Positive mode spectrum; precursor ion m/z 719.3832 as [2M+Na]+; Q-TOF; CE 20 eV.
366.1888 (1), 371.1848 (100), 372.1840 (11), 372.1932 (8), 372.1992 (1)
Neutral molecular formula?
C18H25FN4O2
